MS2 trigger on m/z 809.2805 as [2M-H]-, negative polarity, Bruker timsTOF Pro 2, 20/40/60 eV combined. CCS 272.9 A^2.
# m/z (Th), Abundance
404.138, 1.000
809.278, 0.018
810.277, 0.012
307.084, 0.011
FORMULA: C21H19N5O4
GROUPS: amide; benzene ring; pyridine; furan; imidazole
SMILES: Cn1c(=O)[nH]c2ncc(-c3cccc(C(=O)NCC(=O)NCc4ccco4)c3)cc21
